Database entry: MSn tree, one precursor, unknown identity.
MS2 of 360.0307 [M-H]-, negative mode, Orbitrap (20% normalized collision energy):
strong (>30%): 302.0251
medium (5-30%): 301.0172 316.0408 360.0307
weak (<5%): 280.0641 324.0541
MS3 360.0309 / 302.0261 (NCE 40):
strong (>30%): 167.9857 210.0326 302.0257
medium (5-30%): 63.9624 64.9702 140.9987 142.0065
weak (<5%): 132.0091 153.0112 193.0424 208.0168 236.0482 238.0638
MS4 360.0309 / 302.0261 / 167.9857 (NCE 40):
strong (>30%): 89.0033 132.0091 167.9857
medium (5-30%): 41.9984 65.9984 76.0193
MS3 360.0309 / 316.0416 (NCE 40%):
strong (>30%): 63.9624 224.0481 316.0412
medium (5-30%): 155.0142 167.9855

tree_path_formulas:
C14H15ClNO6S-, minus C2H2O2 gives C12H13ClNO4S-, minus C5H10O2S gives C7H3ClNO2-
C14H15ClNO6S-, minus CO2 gives C13H15ClNO4S-
FORMULA: C14H16ClNO6S
SMILES: O=C(O)COc1ccc(NC(=O)CC2CCS(=O)(=O)C2)cc1Cl
